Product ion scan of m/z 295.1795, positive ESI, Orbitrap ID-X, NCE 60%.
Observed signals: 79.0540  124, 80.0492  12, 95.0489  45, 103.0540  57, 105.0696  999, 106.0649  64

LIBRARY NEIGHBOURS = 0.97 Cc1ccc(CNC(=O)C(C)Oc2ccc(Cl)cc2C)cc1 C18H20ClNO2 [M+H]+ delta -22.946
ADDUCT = [M+H]+
CANDIDATE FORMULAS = C12H19FN8 (+1.9 ppm), C19H22N2O (-3.4 ppm), C12H27N2O4P (+4.7 ppm); 8 CHNOPSFCl formulas within 5 ppm
FORMULA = C19H22N2O
RDBE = 10
SMILES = Cc1ccccc1CN(C(=O)c1[nH]ccc1C1CC1)C1CC1
